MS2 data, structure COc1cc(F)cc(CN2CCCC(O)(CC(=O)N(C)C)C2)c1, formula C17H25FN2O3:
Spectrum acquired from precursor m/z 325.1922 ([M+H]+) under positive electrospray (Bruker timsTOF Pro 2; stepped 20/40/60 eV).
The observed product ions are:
139.056 | 100 C8H8FO+; 325.193 | 85 C17H26FN2O3+; 307.183 | 66 C17H24FN2O2+; 234.129 | 62 C14H17FNO+; 109.046 | 22 C7H6F+; 262.124 | 6 C15H17FNO2+; 91.055 | 6; 83.030 | 5 C5H4F+
